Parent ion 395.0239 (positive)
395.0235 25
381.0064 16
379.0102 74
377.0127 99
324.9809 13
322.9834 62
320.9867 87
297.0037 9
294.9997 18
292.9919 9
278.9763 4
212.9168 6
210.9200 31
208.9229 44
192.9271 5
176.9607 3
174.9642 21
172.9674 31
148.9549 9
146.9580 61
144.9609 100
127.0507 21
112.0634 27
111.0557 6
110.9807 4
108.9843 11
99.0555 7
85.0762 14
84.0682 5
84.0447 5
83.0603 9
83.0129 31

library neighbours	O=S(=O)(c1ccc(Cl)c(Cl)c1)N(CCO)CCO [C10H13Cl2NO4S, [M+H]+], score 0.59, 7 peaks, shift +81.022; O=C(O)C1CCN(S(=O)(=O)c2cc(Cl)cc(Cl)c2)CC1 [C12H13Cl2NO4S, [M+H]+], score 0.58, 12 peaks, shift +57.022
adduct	[M+H]+
neutral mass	394.0157
candidate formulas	C14H16Cl2N2O5S (+2.3 ppm), C9H10ClF3N4O8 (+6.8 ppm), C15H10F4O6S (+8.1 ppm); 239 CHNOPSFCl formulas within 10 ppm
formula	C14H16Cl2N2O5S
smiles	CC(C(=O)O)C(=O)N1CCN(S(=O)(=O)c2cc(Cl)ccc2Cl)CC1
instrument	Bruker timsTOF Pro 2
collision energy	20/40/60 eV combined
ccs	182.5
